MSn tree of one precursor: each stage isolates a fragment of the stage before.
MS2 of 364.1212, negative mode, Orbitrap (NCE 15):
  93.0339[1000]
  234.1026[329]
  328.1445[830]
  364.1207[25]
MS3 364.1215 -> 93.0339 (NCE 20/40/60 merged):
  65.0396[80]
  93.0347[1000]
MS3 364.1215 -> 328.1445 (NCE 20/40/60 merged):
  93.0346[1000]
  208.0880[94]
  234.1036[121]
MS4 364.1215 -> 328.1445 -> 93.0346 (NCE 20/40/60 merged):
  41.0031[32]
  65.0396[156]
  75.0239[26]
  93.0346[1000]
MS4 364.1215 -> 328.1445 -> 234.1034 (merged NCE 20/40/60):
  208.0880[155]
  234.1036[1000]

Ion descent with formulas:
C21H19ClN3O- -(C15H14ClN3)-> C6H5O-
C21H19ClN3O- -(ClH)-> C21H18N3O- -(C15H13N3)-> C6H5O-
C21H19ClN3O- -(ClH)-> C21H18N3O- -(C6H6O)-> C15H12N3-
Q: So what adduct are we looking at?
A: [M+Cl]-
Q: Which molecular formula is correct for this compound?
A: C21H19N3O
Q: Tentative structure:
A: c1ccc(Nc2nc3ccccc3n2CCOc2ccccc2)cc1
Q: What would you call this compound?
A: N-[1-(2-phenoxyethyl)-1H-benzimidazol-2-yl]-N-phenylamine
